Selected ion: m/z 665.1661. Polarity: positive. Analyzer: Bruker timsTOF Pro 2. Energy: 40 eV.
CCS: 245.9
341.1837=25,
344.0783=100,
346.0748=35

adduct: [2M+Na]+
neutral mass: 321.0880
formula: C15H16ClN3O3
